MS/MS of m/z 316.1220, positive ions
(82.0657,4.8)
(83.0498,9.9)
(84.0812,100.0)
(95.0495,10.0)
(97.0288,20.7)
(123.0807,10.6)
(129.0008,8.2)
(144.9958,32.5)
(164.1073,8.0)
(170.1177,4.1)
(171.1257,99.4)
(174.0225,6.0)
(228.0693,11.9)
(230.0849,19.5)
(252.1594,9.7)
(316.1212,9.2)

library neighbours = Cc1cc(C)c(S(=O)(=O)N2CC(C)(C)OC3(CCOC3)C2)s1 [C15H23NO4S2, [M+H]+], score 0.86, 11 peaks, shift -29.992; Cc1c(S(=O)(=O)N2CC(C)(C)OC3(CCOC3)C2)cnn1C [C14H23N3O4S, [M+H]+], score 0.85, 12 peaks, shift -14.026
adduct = [M+H]+
neutral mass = 315.1140
formula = C14H21NO5S
fragments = 230.0849 C10H16NO3S+; 171.1257 C9H17NO2+; 144.9958 C5H5O3S+; 97.0288 C5H5O2+; 84.0812 C5H10N+
smiles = S(=O)(=O)(c1ccc(C)o1)N1CC(C)(C)OC2(CCOC2)C1
name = 7,7-dimethyl-9-[(5-methylfuran-2-yl)sulfonyl]-2,6-dioxa-9-azaspiro[4.5]decane
instrument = Bruker timsTOF Pro 2
collision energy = 20/40/60 eV combined
ccs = 170.4
